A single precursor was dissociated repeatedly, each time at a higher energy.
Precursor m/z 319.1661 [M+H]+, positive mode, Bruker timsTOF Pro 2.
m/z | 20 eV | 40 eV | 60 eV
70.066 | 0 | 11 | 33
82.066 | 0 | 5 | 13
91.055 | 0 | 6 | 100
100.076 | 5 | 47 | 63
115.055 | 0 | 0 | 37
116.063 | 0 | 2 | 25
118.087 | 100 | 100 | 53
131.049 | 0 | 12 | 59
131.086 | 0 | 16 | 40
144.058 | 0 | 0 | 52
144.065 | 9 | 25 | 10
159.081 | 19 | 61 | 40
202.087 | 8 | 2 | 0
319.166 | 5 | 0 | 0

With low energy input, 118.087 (C5H12NO2+) is the prominent product ion; with high energy input, 91.055 (C7H7+) is.
formula	C17H22N2O4
smiles	Cc1oc2ccccc2c1CCNC(=O)N1CCOCC1CO
